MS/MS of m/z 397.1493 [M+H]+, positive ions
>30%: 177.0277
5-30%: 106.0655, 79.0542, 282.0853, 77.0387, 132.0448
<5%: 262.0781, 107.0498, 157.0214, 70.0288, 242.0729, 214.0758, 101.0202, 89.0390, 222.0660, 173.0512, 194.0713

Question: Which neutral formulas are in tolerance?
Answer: C9H21F4N8O3P (+2.5 ppm), C18H19F3N4O3 (+2.8 ppm), C16H16F4N8 (-3.5 ppm), C11H25FN2O12 (+7.2 ppm), C14H15F3N10O (+9.6 ppm); 146 CHNOPSFCl formulas within 10 ppm
Question: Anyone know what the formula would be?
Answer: C18H19F3N4O3
Question: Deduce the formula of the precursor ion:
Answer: C18H20F3N4O3+
Question: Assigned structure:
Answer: Cc1ccc(NC(=O)c2c(C(F)(F)F)n[nH]c2C)cc1C(=O)N1CCOCC1
Question: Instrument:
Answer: Bruker timsTOF Pro 2
Question: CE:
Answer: 60 eV
Question: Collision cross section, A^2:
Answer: 192.4
